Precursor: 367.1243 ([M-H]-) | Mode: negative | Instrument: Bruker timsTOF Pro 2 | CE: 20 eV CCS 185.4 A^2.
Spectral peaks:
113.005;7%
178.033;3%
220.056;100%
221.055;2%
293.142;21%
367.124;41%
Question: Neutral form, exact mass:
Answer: 368.1307
Question: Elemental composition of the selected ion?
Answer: C19H19N4O2S-
Question: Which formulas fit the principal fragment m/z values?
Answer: 220.056 C10H10N3OS-, 178.033 C9H8NOS-, 113.005 C8HO-
Question: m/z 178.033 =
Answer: C9H8NOS-
Question: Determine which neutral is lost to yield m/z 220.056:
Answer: C9H9NO
Question: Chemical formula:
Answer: C19H20N4O2S
Question: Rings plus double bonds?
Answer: 12
Question: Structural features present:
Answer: amide, methoxy, thioether, benzene ring
Question: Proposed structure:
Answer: c1cc(OC)ccc1-n1c(C)nnc1SCC(=O)Nc1ccc(C)cc1
